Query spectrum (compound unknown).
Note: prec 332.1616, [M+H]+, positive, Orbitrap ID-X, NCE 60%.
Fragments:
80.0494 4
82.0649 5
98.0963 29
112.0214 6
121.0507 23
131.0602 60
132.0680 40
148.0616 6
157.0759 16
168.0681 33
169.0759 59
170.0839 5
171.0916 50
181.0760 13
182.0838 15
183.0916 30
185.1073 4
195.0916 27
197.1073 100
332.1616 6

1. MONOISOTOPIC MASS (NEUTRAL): 331.1545
2. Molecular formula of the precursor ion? C18H18N7+
3. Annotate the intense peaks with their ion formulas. 197.1073 C13H13N2+; 169.0759 C11H9N2+; 131.0602 C8H7N2+
4. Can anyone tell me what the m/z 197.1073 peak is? C13H13N2+
5. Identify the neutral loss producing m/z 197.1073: C5H5N5
6. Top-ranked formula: C18H17N7
7. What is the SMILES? c1cnc2nc(C3CCN(c4ccc5nncn5n4)CC3)ccc2c1
